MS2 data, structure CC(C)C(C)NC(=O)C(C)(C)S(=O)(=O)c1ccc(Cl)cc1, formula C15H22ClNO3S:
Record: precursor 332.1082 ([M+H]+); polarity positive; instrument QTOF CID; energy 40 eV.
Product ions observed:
# s (30-100%)
158.967 [C6H4ClOS+]
# m (5-30%)
130.972 [C5H4ClS+], 153.047
# w (0-5%)
86.060 [C4H8NO+], 88.076 [C4H10NO+], 114.092 [C6H12NO+], 128.144 [C8H18N+]
CCS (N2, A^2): 172.9
